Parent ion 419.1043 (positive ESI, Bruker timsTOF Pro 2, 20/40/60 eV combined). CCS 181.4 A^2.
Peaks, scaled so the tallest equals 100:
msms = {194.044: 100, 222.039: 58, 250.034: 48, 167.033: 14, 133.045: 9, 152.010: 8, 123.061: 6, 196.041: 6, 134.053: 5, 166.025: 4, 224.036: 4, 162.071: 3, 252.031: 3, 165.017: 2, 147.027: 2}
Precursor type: [M+H]+. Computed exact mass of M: 418.0963. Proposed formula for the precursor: C21H18F3N2O2S+. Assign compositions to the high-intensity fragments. 250.034 C12H9FNO2S+; 222.039 C11H9FNOS+; 194.044 C10H9FNS+. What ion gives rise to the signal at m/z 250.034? C12H9FNO2S+. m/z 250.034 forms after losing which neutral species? C9H9F2N. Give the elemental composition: C21H17F3N2O2S. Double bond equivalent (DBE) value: 13. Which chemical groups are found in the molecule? amide, benzene ring, thiazole, aryl fluoride. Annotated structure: Cc1sc(=O)n(CC(=O)N2CCCc3c(F)cc(F)cc32)c1-c1ccc(F)cc1.
